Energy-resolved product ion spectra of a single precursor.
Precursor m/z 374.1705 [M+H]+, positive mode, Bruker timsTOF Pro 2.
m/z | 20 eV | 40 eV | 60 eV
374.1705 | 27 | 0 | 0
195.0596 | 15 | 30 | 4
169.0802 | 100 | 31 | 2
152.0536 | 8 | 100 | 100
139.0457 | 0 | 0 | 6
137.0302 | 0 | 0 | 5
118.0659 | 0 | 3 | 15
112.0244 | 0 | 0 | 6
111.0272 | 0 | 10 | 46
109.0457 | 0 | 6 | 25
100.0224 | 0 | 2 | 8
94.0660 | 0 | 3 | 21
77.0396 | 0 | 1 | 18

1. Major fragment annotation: 109.0457 C7H6F+
2. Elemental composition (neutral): C20H24FN3OS
3. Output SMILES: Cc1nc(C2CCCN2C(=O)NCC2(c3ccc(F)cc3)CCC2)cs1
